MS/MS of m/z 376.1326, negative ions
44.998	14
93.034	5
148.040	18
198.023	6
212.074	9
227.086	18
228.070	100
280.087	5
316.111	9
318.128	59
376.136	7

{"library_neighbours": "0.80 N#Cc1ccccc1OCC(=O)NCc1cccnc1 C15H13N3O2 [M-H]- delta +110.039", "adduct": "[M-H]-", "neutral_mass": "377.1409", "formula": "C18H23N3O4S", "fragments": "318.128 C16H20N3O2S-; 228.070 C10H14NO3S-; 227.086 C10H15N2O2S-", "smiles": "CCC(C)NS(=O)(=O)c1ccc(OCC(=O)NCc2ccncc2)cc1", "instrument": "Orbitrap ID-X", "collision_energy": "NCE 30%"}
